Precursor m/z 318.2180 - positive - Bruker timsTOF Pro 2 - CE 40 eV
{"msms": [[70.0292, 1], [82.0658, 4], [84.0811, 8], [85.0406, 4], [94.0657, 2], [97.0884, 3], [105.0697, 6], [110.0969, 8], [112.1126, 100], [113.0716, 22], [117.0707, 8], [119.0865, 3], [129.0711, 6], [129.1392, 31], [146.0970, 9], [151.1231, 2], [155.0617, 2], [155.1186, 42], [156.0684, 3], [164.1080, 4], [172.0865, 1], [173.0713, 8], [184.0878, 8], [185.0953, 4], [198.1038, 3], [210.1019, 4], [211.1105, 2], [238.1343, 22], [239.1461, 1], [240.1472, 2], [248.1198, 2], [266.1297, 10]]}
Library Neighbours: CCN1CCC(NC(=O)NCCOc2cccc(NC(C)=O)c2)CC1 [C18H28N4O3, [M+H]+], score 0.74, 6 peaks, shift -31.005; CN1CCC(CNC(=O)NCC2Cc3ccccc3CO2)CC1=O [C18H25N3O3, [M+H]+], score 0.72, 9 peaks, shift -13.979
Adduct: [M+H]+
Candidate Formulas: C11H27N9S (-0.9 ppm), C18H27N3O2 (+1.2 ppm), C13H28ClN7 (+3.9 ppm), C11H24FN9O (+6.1 ppm), C16H26F3N3 (+9.0 ppm); 12 CHNOPSFCl formulas within 10 ppm
Formula: C18H27N3O2
Smiles: CCN1CC(C)C(NC(=O)NCC2Cc3ccccc3CO2)C1
Name: 1-{[(3S)-3,4-dihydro-1H-2-benzopyran-3-yl]methyl}-3-(1-ethyl-4-methylpyrrolidin-3-yl)urea
